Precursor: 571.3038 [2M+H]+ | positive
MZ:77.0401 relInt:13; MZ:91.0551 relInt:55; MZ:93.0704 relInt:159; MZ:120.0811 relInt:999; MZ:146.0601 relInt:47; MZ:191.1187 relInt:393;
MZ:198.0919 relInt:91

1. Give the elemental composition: C16H19N3O2
2. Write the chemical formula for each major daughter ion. 198.0919 C13H12NO+, 191.1187 C11H15N2O+, 146.0601 C9H8NO+, 120.0811 C8H10N+, 93.0704 C7H9+, 91.0551 C7H7+
3. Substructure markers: 91.0551 = benzyl/tropylium
4. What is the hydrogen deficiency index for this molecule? 9
5. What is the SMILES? c1cc(Cn2ccccc2=O)ccc1CNC(=O)NCC
6. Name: 3-ethyl-1-({4-[(2-oxo-1,2-dihydropyridin-1-yl)methyl]phenyl}methyl)urea
7. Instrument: Bruker timsTOF Pro 2
8. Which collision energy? 60 eV
9. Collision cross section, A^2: 220.6
